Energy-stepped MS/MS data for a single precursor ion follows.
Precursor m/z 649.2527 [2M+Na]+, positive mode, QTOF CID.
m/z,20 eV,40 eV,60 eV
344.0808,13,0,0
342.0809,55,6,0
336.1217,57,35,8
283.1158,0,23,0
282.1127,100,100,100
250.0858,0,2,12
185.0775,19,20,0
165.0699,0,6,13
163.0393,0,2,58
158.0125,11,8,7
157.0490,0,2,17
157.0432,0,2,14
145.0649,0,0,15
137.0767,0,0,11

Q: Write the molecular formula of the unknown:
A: C18H19NO4
Q: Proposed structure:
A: COC(=O)c1cccc(C(=O)Nc2cccc(C(C)OC)c2)c1
Q: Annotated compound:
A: methyl 3-{[3-(1-methoxyethyl)phenyl]carbamoyl}benzoate
